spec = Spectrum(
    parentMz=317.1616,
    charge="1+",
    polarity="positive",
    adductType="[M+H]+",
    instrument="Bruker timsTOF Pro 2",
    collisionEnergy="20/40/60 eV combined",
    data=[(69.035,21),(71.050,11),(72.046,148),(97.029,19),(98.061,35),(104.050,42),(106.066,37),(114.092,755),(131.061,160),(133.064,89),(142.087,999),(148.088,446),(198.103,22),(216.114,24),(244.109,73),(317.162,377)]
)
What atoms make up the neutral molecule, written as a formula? C16H20N4O3
Proper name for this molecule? (2R,5S)-5-[3-(3-ethylpyridin-2-yl)-1,2,4-oxadiazol-5-yl]-N,N-dimethyloxolane-2-carboxamide
SMILES: CCc1cccnc1-c1noc(C2CCC(C(=O)N(C)C)O2)n1
